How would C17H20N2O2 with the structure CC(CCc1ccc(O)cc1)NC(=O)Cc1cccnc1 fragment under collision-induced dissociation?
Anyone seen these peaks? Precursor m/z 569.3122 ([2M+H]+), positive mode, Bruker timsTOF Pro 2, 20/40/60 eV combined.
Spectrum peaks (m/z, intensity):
107.0497   0.04; 137.0717   0.09; 285.1602   1.00
CCS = 226.6
